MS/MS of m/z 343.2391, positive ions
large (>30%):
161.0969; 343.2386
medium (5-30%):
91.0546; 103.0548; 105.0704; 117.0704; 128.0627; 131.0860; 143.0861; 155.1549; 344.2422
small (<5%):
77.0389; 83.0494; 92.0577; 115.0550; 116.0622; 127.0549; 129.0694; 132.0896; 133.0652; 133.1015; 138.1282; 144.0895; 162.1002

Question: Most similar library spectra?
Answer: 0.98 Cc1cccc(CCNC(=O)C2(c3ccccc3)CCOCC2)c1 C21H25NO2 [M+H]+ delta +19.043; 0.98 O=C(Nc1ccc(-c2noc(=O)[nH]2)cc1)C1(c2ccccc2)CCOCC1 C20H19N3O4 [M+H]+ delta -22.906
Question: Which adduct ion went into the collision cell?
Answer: [M+H]+
Question: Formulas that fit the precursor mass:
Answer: C14H30N8S (+1.2 ppm), C11H31FN8OS (-2.1 ppm), C13H32ClFN6O (+2.4 ppm), C21H30N2O2 (+3.2 ppm), C18H31F5 (-8.1 ppm); 20 CHNOPSFCl formulas within 10 ppm
Question: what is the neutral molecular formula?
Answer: C21H30N2O2
Question: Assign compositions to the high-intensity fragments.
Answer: 161.0969 C11H13O+; 131.0860 C10H11+; 91.0546 C7H7+
Question: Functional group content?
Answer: amide, secondary amine, benzene ring, piperidine, pyrrolidine
Question: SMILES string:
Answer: O=C(N1CCC(C2CCNC2)CC1)C1(c2ccccc2)CCOCC1
Question: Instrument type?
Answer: Bruker timsTOF Pro 2
Question: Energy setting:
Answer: stepped 20/40/60 eV
Question: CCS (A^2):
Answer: 182.4
